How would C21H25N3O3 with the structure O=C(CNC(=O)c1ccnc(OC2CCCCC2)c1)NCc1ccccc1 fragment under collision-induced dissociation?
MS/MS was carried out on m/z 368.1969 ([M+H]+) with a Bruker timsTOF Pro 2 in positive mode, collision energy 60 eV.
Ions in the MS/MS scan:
peak_mz <- c(91.055, 94.029, 95.037, 122.024, 151.051)
I <- c(1.00, 0.15, 0.11, 0.36, 0.21)
